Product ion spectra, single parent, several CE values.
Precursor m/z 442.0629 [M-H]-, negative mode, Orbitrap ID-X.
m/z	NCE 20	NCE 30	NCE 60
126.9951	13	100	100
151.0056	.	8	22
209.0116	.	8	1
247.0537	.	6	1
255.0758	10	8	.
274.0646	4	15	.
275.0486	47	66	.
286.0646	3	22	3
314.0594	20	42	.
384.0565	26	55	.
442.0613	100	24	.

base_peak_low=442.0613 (C21H17ClN3O4S-); base_peak_high=126.9951 (C6H4ClO-)
FRAGMENTS: 384.0565 C19H15ClN3O2S-, 126.9951 C6H4ClO-
FORMULA: C21H18ClN3O4S
CLASS: Organoheterocyclic compounds > Benzoxazines > Benzoxazinones
SMILES: Cc1sc(NC(=O)COc2ccc(Cl)cc2)nc1-c1ccc2c(c1)NC(=O)C(C)O2
